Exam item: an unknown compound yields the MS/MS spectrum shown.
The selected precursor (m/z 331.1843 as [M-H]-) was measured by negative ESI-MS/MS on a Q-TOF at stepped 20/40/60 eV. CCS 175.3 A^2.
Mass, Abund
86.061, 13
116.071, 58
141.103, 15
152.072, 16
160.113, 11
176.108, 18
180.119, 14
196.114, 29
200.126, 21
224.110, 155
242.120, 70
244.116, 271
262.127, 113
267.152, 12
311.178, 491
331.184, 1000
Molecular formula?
C16H26F2N2O3
2D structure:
CC(C)C(NC(=O)C1CCC(F)(F)CC1)C(=O)N1CCOCC1
